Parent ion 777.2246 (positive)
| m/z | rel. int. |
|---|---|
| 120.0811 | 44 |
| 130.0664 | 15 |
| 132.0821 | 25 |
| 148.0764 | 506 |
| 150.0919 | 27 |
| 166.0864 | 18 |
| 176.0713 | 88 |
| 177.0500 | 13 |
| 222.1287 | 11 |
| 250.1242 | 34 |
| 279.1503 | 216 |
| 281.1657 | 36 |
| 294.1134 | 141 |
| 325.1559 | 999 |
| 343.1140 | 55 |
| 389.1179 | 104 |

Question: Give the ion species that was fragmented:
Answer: [2M+H]+
Question: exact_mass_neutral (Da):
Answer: 388.1093
Question: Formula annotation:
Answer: C19H20N2O5S
Question: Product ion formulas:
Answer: 176.0713 C10H10NO2+; 148.0764 C9H10NO+; 120.0811 C8H10N+
Question: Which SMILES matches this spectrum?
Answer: CNC(=O)c1ccc(CS(=O)(=O)N2CCc3ccccc3C2C(=O)O)cc1
Question: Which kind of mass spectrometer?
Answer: Bruker timsTOF Pro 2
Question: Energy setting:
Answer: 40 eV
Question: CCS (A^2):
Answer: 265.2
